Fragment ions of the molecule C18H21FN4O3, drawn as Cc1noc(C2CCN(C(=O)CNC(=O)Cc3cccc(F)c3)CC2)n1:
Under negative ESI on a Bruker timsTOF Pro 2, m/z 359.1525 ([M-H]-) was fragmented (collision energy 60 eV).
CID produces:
166.0987:2 150.0419:3 135.0248:2 109.0460:100 89.0406:6 89.0388:7
Collision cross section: 185.5
